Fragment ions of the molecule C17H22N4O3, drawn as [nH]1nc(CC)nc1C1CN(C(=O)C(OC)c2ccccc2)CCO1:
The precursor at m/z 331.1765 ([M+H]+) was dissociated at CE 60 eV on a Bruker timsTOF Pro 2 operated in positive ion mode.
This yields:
strong (>30%): 77.0387 [C6H5+] 91.0545 [C7H7+] 124.0874 [C6H10N3+] 174.0921 [C11H12NO+]
medium (5-30%): 79.0542 [C6H7+] 103.0546 [C8H7+] 104.0502 [C7H6N+] 105.0701 [C8H9+] 109.0639 [C7H9O+] 115.0546 117.0579 [C8H7N+] 118.0655 [C8H8N+] 121.0652 [C8H9O+] 122.0715 [C6H8N3+] 130.0655 [C9H8N+] 200.1187
Collision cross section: 170.7
